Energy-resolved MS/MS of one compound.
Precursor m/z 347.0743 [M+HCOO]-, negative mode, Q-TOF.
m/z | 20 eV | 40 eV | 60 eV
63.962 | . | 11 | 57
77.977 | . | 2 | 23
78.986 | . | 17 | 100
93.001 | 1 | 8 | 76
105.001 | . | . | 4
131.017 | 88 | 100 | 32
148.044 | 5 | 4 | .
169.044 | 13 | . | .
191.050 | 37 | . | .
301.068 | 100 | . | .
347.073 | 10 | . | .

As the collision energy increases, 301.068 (C12H17N2O3S2-) gives way to 78.986 (CH3O2S-) as the dominant ion.
{"fragments": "301.068 C12H17N2O3S2-, 191.050 C6H11N2O3S-, 169.044 C7H9N2OS-, 131.017 C5H7O2S-, 93.001 C2H5O2S-, 78.986 CH3O2S-, 77.977 CH2O2S-, 63.962 O2S-", "formula": "C12H18N2O3S2", "smiles": "O=S1(=O)CCCC(NC(=O)NCCc2cccs2)C1"}
